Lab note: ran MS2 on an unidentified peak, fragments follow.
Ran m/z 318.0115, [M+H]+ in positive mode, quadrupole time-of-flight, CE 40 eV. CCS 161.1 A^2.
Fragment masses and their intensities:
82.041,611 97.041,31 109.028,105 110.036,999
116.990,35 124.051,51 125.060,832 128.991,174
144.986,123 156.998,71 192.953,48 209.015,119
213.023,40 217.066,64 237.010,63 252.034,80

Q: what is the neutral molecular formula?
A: C11H9ClFN3O3S
Q: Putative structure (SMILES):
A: c1(S(=O)(=O)Nc2ncc(OC)cn2)ccc(F)cc1Cl
